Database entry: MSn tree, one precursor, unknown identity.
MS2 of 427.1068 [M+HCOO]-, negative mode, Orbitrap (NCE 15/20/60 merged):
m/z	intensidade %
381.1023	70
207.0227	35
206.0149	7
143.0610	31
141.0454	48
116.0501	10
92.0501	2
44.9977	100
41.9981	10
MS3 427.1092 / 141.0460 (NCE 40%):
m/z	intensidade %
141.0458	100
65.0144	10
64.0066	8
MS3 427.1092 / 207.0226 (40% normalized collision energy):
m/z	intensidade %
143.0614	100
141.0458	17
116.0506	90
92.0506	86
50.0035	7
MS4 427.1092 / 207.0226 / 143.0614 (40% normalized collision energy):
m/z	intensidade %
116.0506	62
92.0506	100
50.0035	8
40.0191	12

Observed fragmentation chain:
C20H19N4O5S-, minus C11H14N2O5S gives C9H5N2-
C20H19N4O5S-, minus C11H12N2O3 gives C9H7N2O2S-, minus O2S gives C9H7N2-
formula	C19H18N4O3S
smiles	NC(=O)C1CCN(S(=O)(=O)c2cnn(-c3ccccc3)c2)c2ccccc21
